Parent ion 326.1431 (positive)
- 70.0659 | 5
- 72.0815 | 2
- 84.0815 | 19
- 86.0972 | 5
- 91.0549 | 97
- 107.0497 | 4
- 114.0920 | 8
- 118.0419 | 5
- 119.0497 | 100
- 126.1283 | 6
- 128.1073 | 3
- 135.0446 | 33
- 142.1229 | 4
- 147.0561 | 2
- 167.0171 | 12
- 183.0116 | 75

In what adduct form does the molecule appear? [M+H]+. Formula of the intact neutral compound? C16H23NO4S. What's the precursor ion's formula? C16H24NO4S+. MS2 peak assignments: 183.0116 C8H7O3S+; 167.0171 C8H7O2S+; 119.0497 C8H7O+; 91.0549 C7H7+; 84.0815 C5H10N+. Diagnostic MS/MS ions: 91.0549 = benzyl/tropylium. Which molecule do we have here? 4-(2,3-dihydro-1-benzofuran-7-sulfonyl)-2,6-diethylmorpholine. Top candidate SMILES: CCC1CN(S(=O)(=O)c2cccc3c2OCC3)CC(CC)O1. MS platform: Bruker timsTOF Pro 2. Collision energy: 40 eV.
